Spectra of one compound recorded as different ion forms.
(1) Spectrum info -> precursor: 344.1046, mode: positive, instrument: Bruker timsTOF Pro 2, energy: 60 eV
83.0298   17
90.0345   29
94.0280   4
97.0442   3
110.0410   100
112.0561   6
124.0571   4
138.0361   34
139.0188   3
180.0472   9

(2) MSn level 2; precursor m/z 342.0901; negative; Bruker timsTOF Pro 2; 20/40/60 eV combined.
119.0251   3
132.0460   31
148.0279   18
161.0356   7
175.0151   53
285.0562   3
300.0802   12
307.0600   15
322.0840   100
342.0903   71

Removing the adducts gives 343.0973 from 344.1046 as [M+H]+, 343.0974 from 342.0901 as [M-H]-.
Formula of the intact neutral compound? C17H14FN3O4. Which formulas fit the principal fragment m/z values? from the [M+H]+ precursor, 180.0472 C9H7FNO2+, 138.0361 C7H5FNO+, 124.0571 C7H7FN+, 112.0561 C6H7FN+, 110.0410 C6H5FN+. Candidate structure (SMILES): CC(=O)Nc1cc(C(=O)Nc2ccc3c(c2)oc(=O)n3C)ccc1F.
